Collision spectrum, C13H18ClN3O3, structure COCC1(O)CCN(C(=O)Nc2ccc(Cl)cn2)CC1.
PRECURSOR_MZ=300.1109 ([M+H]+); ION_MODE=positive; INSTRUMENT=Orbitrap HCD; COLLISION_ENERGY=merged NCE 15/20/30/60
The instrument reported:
Abundant [above 30% of base peak]: 96.081; 128.107; 130.005; 146.117; 155.001; 300.111. Less abundant [5-30%]: 67.054; 68.049; 79.054; 81.057; 94.065; 282.100. Low abundance [below 5%]: 69.070; 184.027.
